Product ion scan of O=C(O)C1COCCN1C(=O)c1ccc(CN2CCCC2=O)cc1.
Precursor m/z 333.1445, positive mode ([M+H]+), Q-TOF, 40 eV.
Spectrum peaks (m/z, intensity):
strong (>30%): 202.087
medium (5-30%): 89.039 91.055 174.092
weak (<5%): 105.034 146.097
CCS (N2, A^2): 181.3
